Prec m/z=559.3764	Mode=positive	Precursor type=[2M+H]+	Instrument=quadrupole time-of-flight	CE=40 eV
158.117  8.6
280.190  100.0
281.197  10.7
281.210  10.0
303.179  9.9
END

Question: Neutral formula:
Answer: C16H25NO3
Question: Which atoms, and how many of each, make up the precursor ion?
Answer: C32H51N2O6+
Question: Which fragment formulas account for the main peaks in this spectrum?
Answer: 280.190 C16H26NO3+; 158.117 C8H16NO2+
Question: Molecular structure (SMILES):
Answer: O=C(O)CCC1CCCN(C(=O)CC2=CCCCC2)C1
Question: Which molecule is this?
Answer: 3-{1-[2-(cyclohex-1-en-1-yl)acetyl]piperidin-3-yl}propanoic acid
